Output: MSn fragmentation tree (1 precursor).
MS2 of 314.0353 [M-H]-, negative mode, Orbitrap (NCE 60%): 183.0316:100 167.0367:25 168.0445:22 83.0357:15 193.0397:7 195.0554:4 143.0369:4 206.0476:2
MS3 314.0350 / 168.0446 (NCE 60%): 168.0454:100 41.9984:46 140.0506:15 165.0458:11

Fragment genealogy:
C13H8N5O3S-, minus C2H2N4O2S gives C11H6NO-
{"formula": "C13H9N5O3S", "smiles": "O=C1Nc2ccc(S(=O)(=O)Nc3ncn[nH]3)c3cccc1c23"}
